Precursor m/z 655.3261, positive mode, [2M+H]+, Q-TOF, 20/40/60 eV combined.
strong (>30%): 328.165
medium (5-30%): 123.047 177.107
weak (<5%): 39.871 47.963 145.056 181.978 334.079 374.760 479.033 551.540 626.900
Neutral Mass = 327.1583
Formula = C18H21N3O3
Fragments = 328.165 C18H22N3O3+
Rdbe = 10
Smiles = o1c(C)cc(C)c1C(=O)NCC1CC(=O)N(C)C1c1cccnc1
